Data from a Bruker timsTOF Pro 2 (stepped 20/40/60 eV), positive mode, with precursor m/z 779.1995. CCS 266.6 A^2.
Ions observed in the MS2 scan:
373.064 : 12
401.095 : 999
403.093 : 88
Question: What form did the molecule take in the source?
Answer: [2M+Na]+
Question: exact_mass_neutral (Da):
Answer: 378.1050
Question: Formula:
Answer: C18H19FN2O4S
Question: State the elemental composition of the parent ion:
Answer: C36H38F2N4NaO8S2+
